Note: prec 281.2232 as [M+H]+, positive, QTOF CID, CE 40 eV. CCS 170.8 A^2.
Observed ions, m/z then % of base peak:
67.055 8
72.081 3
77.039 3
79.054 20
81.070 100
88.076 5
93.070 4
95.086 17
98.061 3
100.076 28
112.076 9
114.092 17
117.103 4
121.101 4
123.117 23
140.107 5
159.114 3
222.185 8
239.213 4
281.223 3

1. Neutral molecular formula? C16H28N2O2
2. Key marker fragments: 100.076 = methylene-morpholinium
3. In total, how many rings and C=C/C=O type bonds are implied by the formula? 4
4. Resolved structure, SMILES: CC(=O)NCC1CN(CC2C(C)=CCCC2C)CCO1
